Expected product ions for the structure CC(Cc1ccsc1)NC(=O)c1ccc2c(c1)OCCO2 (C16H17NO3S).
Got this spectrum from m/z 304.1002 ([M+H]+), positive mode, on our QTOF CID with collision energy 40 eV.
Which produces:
mz 163.0395 intensity 100
mz 97.0108 intensity 31
mz 135.0444 intensity 21
mz 125.0424 intensity 15
mz 137.0600 intensity 10
mz 107.0127 intensity 9
mz 79.0540 intensity 2
CCS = 167.9
